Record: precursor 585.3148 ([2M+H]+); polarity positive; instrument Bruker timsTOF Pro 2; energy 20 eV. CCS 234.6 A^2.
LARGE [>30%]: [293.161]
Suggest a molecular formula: C14H20N4O3. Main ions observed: 293.161 C14H21N4O3+.
